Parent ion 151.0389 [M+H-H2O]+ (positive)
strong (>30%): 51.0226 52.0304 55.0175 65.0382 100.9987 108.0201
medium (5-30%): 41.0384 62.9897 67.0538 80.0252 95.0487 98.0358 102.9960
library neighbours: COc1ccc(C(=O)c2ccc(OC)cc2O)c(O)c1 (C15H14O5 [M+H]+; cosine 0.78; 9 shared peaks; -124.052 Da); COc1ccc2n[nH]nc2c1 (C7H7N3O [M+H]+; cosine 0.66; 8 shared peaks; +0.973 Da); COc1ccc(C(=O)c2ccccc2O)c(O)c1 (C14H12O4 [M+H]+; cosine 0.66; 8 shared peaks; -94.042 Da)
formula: C8H8O4
fragments: 108.0201 C6H4O2+; 98.0358 C5H6O2+; 65.0382 C5H5+
class: Phenols
groups: aldehyde, phenol, methoxy, benzene ring
smiles: COc1cc(C=O)cc(O)c1O
name: 3,4-Dihydroxy-5-methoxybenzaldehyde
reported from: Pluchea indica
instrument: Orbitrap ID-X
collision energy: 60% (normalized)
